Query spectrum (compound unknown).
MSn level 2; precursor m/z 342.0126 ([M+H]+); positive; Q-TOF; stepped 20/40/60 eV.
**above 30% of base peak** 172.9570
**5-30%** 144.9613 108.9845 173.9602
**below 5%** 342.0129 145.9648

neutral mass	341.0044
formula	C15H13Cl2NO2S
rdbe	9
smiles	COc1cc(SC)ccc1NC(=O)c1c(Cl)cccc1Cl
